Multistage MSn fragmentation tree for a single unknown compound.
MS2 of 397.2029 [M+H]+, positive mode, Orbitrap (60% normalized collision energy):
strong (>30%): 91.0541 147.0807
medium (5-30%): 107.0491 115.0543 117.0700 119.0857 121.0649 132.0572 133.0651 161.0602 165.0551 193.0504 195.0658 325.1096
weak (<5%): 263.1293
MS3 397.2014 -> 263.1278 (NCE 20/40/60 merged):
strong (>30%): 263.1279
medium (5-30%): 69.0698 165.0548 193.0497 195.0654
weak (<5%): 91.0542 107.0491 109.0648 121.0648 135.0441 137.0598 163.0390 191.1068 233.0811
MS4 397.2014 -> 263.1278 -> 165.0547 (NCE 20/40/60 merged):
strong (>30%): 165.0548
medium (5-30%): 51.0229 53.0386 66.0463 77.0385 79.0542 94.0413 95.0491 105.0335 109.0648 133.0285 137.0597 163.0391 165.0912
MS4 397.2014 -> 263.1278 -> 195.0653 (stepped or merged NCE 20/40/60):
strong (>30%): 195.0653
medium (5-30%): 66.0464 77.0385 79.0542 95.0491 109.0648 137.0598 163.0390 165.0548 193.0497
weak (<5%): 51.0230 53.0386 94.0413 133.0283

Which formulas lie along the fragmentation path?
C24H29O5+ -(C9H10O)-> C15H19O4+ -(C6H10O)-> C9H9O3+
C24H29O5+ -(C9H10O)-> C15H19O4+ -(C5H8)-> C10H11O4+
1. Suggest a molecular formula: C24H28O5
2. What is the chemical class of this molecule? Chalcones and dihydrochalcones
3. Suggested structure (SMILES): COc1ccc(C=CC(=O)c2c(OC)cc(OC)c(CC=C(C)C)c2OC)cc1
